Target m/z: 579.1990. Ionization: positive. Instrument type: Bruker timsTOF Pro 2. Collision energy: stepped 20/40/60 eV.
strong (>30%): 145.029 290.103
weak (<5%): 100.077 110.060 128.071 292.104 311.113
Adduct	[2M+H]+
Formula	C15H15NO5
Smiles	C1CC(O)(C(=O)O)CCN1C(=O)c1coc2ccccc12
